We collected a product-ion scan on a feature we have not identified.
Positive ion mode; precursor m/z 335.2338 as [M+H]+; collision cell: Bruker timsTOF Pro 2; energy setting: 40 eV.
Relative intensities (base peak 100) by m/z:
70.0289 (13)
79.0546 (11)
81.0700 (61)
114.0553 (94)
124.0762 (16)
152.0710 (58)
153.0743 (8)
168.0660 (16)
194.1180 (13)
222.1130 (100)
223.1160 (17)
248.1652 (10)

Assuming [M+H]+, what neutral mass results? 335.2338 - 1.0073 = 334.2265 Da.
16 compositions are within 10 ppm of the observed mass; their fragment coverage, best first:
C19H30N2O3 +2.6 ppm, 94%
C13H31N6O2P +5.7 ppm, 73%
C14H31ClN6O +5.2 ppm, 61%
We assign C19H30N2O3, which fits the MS/MS peaks best (+2.6 ppm; RDBE = 6).
Identify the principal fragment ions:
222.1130 C12H16NO3+, loss of C7H15N
194.1180 C11H16NO2+, loss of C8H15NO
168.0660 C8H10NO3+, loss of C11H21N
152.0710 C8H10NO2+, loss of C11H21NO
124.0762 C7H10NO+, loss of C12H21NO2
114.0553 C5H8NO2+, loss of C14H23NO
81.0700 C6H9+, loss of C13H22N2O3
Structure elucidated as CC(CCC1CC1)NC(=O)C1CC=CCC1C(=O)N1CCOCC1; its formula is C19H30N2O3.
